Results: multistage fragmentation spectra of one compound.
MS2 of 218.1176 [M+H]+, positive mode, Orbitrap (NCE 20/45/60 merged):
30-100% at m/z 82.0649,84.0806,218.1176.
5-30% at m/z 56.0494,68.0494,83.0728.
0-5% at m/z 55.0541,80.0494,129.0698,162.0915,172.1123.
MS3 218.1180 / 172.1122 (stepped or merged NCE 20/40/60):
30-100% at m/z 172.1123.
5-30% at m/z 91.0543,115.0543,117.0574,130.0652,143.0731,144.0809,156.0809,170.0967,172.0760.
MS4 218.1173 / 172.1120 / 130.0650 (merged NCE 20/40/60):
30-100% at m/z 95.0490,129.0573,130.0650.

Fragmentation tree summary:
C13H16NO2+, minus CH2O2 gives C12H14N+, minus C3H6 gives C9H8N+
1. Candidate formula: C13H15NO2
2. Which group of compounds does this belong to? Organoheterocyclic compounds > Indolizidines
3. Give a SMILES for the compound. O=C1C=C2C=CC3CC2(O1)C1CCCCN31
